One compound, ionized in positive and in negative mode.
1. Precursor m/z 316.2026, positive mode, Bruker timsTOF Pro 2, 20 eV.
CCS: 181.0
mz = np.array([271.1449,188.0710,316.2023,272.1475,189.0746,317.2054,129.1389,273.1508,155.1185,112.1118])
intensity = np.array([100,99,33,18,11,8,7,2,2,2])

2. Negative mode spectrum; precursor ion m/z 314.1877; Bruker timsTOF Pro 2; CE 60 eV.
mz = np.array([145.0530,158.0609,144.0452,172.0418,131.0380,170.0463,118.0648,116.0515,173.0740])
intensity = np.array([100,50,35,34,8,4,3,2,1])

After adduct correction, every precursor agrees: 315.1953 from 316.2026 as [M+H]+; 315.1950 from 314.1877 as [M-H]-.
{"formula": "C18H25N3O2", "fragments": "from the [M+H]+ precursor, 271.1449 C16H19N2O2+; 188.0710 C11H10NO2+; 129.1389 C7H17N2+", "smiles": "COc1ccc2[nH]c(C)c(C(=O)NCC(C3CC3)N(C)C)c2c1", "name": "N-[2-cyclopropyl-2-(dimethylamino)ethyl]-5-methoxy-2-methyl-1H-indole-3-carboxamide"}
